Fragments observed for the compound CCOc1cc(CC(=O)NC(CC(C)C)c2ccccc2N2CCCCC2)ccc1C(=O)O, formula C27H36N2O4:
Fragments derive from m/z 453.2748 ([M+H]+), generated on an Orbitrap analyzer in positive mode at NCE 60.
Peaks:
#1 m/z = 44.0496 intensity = 3
#2 m/z = 86.0965 intensity = 36
#3 m/z = 106.0652 intensity = 5
#4 m/z = 118.0653 intensity = 5
#5 m/z = 132.0810 intensity = 4
#6 m/z = 146.0966 intensity = 16
#7 m/z = 158.0965 intensity = 2
#8 m/z = 159.1045 intensity = 2
#9 m/z = 162.1280 intensity = 18
#10 m/z = 172.1124 intensity = 7
#11 m/z = 174.1281 intensity = 56
#12 m/z = 202.1591 intensity = 3
#13 m/z = 230.1909 intensity = 100
